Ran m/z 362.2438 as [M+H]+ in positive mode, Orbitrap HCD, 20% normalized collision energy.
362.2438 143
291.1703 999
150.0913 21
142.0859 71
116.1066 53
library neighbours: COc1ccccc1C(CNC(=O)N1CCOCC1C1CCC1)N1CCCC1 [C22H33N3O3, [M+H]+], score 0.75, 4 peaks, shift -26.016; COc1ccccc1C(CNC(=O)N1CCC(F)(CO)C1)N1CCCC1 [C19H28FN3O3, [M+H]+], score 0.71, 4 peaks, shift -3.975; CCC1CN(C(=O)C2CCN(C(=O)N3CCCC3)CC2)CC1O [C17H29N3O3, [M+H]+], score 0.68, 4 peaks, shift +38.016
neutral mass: 361.2365
candidate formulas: C20H31N3O3 (-0.1 ppm), C10H29F2N9O3 (+1.1 ppm), C15H32ClN7O (+2.3 ppm), C20H34ClF2N (+4.8 ppm); 11 CHNOPSFCl formulas within 5 ppm
formula: C20H31N3O3
neutral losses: C4H9N (pyrrolidine) to 291.1703
rdbe: 7
smiles: C(NC(=O)N1CCOC(C)(C)C1)C(c1ccc(OC)cc1)N1CCCC1
